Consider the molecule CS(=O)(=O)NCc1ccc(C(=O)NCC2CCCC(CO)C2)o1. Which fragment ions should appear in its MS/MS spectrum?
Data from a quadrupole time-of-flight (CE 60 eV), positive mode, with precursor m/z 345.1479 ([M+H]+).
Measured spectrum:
122.024 : 1000 "C6H4NO2+" | 94.029 : 159 "C5H4NO+" | 95.013 : 90 "C5H3O2+" | 81.033 : 82 "C5H5O+" | 202.017 : 43 "C7H8NO4S+" | 81.069 : 39 "C6H9+" | 96.045 : 36 "C5H6NO+" | 124.040 : 31 "C6H6NO2+"
Collision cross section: 179.1
